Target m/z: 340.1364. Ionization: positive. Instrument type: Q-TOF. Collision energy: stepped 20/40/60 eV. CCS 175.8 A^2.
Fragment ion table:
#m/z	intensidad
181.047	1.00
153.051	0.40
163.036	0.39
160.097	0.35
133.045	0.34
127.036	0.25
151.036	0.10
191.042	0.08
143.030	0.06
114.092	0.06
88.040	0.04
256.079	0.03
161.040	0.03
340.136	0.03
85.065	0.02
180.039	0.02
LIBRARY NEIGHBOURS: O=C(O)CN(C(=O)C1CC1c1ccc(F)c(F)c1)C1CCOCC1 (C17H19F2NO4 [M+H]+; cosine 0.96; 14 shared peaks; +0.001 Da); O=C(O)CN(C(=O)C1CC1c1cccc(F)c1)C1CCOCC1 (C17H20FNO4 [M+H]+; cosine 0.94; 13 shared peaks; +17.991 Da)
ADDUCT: [M+H]+
NEUTRAL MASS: 339.1282
FORMULA: C17H19F2NO4
PRECURSOR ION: C17H20F2NO4+
FRAGMENTS: 181.047 C10H7F2O+; 163.036 C10H5F2+; 153.051 C9H7F2+
NAME: 2-{1-[2-(2,4-difluorophenyl)cyclopropyl]-N-(oxan-4-yl)formamido}acetic acid
SMILES: C(C(=O)O)N(C(=O)C1CC1c1ccc(F)cc1F)C1CCOCC1
